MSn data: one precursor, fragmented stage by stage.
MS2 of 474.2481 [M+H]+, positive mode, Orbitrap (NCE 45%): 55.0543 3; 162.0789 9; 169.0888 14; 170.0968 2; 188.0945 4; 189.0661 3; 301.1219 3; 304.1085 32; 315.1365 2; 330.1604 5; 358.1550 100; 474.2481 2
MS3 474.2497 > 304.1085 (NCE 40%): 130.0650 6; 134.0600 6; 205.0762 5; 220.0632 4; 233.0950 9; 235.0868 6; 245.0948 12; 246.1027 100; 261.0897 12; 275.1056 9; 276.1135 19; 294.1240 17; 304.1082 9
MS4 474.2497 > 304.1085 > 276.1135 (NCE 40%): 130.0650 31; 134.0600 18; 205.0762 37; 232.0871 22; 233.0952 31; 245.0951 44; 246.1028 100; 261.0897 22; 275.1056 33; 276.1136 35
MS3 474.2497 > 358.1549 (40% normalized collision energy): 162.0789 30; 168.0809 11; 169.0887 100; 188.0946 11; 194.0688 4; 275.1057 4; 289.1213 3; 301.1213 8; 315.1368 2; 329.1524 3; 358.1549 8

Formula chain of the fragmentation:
C27H32N5O3+ -(C9H18N2O)-> C18H14N3O2+ -(CO)-> C17H14N3O+
C27H32N5O3+ -(C5H12N2O)-> C22H20N3O2+
Q: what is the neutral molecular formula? C27H31N5O3
What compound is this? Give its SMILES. COc1cc(C(=O)N2CCC(O)C(N)C2)cc2nc(-c3cc4ccccc4n3CC3CC3)n(C)c12
